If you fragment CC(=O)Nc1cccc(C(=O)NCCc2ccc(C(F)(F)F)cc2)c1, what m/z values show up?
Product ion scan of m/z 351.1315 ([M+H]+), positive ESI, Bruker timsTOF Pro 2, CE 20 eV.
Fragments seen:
153.0513 20
162.0554 100
289.1147 13
331.1248 11
351.1318 7
CCS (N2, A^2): 178.5
